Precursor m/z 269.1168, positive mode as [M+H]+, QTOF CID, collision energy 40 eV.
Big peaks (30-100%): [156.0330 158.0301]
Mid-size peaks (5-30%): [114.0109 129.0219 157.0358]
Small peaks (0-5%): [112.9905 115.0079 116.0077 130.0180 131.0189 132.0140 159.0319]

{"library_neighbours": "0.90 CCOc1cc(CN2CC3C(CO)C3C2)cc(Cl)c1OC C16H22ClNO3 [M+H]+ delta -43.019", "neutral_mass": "268.1091", "candidate_formulas": "C12H17ClN4O (+1.6 ppm), C11H17N4O2P (+2.3 ppm), C10H13FN6O2 (+4.2 ppm); 23 CHNOPSFCl formulas within 10 ppm", "formula": "C12H17ClN4O", "fragments": "156.0330 C6H7ClN3+; 130.0180 C4H5ClN3+", "smiles": "C(=O)(NC1CCCC1)C(C)Nc1ncc(Cl)cn1"}
